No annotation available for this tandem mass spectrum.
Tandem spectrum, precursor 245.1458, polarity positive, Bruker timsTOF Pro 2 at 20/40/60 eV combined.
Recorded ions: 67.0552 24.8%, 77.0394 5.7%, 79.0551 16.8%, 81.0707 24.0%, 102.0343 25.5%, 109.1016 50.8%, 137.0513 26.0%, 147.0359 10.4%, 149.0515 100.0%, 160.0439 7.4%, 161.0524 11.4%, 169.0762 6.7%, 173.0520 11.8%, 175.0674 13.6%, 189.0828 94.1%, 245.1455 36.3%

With [M+H-H2O]+ as the ion type, we get M = 245.1458 + 17.0033 = 262.1491.
Note: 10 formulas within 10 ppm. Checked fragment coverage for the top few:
C12H20F2N2O2 -0.7 ppm, 31%
C13H24FO2P -2.7 ppm, 35%
C14H24ClFO -3.4 ppm, 27%
C15H19FN2O +3.6 ppm, 100%
C12H23FN2OS -9.2 ppm, 28%
Note: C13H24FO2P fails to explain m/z 102.0343, but C15H19FN2O accounts for it as C7H4N+.
Most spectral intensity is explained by C15H19FN2O; it sits at +3.6 ppm with RDBE 7.
With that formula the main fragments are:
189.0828 C11H10FN2+, loss of C4H8
149.0515 C8H6FN2+, loss of C7H12
137.0513 C7H6FN2+, loss of C8H12
109.1016 C8H13+, loss of C7H5FN2
102.0343 C7H4N+, loss of C8H14FN
81.0707 C6H9+, loss of C9H9FN2
67.0552 C5H7+, loss of C10H11FN2
Bond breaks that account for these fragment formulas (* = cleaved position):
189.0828 *C1(CNc2ccc(C#N)cc2F)CC1
149.0515 *CNc1ccc(C#N)cc1F
137.0513 *Nc1ccc(C#N)cc1F
109.1016 *CC1(C(*)C(C)C)CC1
Assigned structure CC(C)C(O)C1(CNc2ccc(C#N)cc2F)CC1; molecular formula C15H19FN2O.
